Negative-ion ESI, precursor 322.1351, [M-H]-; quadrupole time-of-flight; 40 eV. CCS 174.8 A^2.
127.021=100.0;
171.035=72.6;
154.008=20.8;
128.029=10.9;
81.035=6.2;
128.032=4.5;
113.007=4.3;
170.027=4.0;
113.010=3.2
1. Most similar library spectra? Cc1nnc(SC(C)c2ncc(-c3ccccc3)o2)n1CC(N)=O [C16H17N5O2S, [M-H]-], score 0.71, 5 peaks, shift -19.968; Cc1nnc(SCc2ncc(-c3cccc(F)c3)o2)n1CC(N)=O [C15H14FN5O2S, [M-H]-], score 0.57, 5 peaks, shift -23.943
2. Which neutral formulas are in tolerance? C14H27ClNO3P (+2.1 ppm), C14H21N5O2S (+2.4 ppm), C11H25N5O2S2 (-8.0 ppm); 37 CHNOPSFCl formulas within 10 ppm
3. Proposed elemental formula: C14H21N5O2S
4. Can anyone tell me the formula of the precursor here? C14H20N5O2S-
5. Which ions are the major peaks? 171.035 C5H7N4OS-; 154.008 C5H4N3OS-; 128.029 C4H6N3S-; 113.007 C5H5OS-; 81.035 C5H5O-
6. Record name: 2-(3-{[1-(5-tert-butyl-1,3-oxazol-2-yl)ethyl]sulfanyl}-5-methyl-4H-1,2,4-triazol-4-yl)acetamide
7. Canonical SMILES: Cc1nnc(SC(C)c2ncc(C(C)(C)C)o2)n1CC(N)=O
